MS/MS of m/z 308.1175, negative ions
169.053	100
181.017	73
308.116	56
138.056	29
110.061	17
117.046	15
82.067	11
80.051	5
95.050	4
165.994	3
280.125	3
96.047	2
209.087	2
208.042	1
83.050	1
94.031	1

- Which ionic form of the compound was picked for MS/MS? [M-H]-
- Empirical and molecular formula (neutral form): C15H20ClN3O2
- Loss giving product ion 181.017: C7H13NO
- Assigned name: N-[3-chloro-2-(dimethylamino)phenyl]-7-oxoazepane-2-carboxamide
- What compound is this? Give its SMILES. CN(C)c1c(Cl)cccc1NC(=O)C1CCCCC(=O)N1
- Instrument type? Bruker timsTOF Pro 2
- Which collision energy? 40 eV
- CCS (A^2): 173.6
